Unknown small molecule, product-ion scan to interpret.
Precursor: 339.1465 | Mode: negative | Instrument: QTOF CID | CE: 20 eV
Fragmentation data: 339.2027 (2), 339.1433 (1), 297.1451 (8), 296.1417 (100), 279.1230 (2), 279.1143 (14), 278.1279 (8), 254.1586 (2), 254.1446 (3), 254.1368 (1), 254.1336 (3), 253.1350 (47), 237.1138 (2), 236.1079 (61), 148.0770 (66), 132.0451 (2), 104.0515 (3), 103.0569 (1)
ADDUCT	[M-H]-
FORMULA	C18H20N4O3
SMILES	NC(=O)NC(CC(=O)NC(C(N)=O)c1ccccc1)c1ccccc1
